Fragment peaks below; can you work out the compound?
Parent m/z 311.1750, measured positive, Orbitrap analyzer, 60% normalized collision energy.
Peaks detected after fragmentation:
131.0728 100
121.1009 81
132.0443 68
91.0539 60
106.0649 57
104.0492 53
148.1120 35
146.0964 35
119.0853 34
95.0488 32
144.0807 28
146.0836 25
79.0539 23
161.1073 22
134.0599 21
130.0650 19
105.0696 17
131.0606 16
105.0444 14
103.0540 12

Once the [M+H]+ adduct is accounted for, M = 311.1750 - 1.0073 = 310.1677 Da.
Only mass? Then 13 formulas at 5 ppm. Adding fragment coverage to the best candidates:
C19H22N2O2 -1.3 ppm, 100%
C14H23ClN6 +1.5 ppm, 96%
C12H22N8S -3.5 ppm, 84%
C12H19FN8O +3.7 ppm, 100%
C16H23FN2O3 -5.0 ppm, 100%
Parsimony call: C19H22N2O2 (-1.3 ppm, RDBE 10) beats C12H19FN8O, which covers the fragments equally but needs more heteroatom kinds.
Here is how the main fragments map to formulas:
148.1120 C10H14N+, loss of C9H9NO2
146.0964 C10H12N+, loss of C9H11NO2
132.0443 C8H6NO+, loss of C11H17NO
131.0728 C9H9N+, loss of C10H14NO2
121.1009 C9H13+, loss of C10H10N2O2
119.0853 C9H11+, loss of C10H12N2O2
106.0649 C7H8N+, loss of C12H15NO2
104.0492 C7H6N+, loss of C12H17NO2
91.0539 C7H7+, loss of C12H16N2O2; benzyl/tropylium
Hence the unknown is COC(C(=O)NN=Cc1ccc(C)c(C)c1C)c1ccccc1, corresponding to C19H22N2O2.
Stereochemistry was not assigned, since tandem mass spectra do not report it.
